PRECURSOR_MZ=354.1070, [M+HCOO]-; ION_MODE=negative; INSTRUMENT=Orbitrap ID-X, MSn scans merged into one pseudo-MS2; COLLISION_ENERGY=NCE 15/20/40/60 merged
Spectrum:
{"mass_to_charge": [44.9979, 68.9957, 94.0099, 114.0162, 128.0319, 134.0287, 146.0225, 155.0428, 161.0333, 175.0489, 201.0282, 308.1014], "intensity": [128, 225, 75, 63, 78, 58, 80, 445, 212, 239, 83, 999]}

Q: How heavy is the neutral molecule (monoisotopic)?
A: 309.1089
Q: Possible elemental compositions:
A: C15H14F3N3O (-0.3 ppm), C7H16ClF4N7 (-1.3 ppm), C11H21FN3O2PS (+3.8 ppm); 20 CHNOPSFCl formulas within 5 ppm
Q: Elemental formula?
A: C15H14F3N3O
Q: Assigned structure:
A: c1ccccc1CNC(=O)CNc1ccc(C(F)(F)F)cn1
